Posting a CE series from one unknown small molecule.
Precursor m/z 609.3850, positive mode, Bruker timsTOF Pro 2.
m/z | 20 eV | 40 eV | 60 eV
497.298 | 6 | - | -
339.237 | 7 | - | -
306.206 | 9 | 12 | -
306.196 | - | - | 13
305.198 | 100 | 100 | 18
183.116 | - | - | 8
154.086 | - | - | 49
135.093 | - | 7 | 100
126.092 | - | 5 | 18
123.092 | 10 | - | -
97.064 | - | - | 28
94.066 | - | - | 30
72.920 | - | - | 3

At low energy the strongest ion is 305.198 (C16H25N4O2+), but at high energy 135.093 (C8H11N2+) outgrows it.
ADDUCT: [2M+H]+
FRAGMENTS: 305.198 C16H25N4O2+; 154.086 C8H12NO2+; 135.093 C8H11N2+; 126.092 C7H12NO+; 123.092 C7H11N2+; 97.064 C6H9O+; 94.066 C6H8N+
FORMULA: C16H24N4O2
SMILES: Cn1nc(C2CC2)cc1CNC(=O)C12CNCC1CCOC2
NAME: rac-(3aR,7aR)-N-[(3-cyclopropyl-1-methyl-1H-pyrazol-5-yl)methyl]-octahydropyrano[3,4-c]pyrrole-3a-carboxamide
